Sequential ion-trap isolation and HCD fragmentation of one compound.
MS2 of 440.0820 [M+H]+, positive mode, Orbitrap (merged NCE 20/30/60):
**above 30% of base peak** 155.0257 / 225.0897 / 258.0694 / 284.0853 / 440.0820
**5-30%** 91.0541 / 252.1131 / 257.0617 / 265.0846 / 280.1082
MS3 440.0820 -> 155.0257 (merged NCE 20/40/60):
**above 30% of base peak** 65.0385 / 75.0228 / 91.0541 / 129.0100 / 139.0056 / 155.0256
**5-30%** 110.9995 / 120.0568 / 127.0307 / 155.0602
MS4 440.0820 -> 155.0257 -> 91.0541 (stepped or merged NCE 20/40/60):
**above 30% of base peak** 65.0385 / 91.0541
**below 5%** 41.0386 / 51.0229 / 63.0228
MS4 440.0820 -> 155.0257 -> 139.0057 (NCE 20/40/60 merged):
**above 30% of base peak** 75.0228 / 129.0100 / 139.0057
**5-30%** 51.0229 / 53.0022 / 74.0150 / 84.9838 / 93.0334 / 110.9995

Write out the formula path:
C22H19ClN3O3S+ -(C14H11N3O2S)-> C8H8ClO+ -(CHClO)-> C7H7+
Formula: C22H18ClN3O3S
Name: 2-(3-chlorophenoxy)-N-(6-methyl-5-oxo-5,6-dihydropyrido[2,3-b][1,5]benzothiazepin-9-yl)propanamide
Smiles: CC(Oc1cccc(Cl)c1)C(=O)Nc1ccc2c(c1)Sc1ncccc1C(=O)N2C
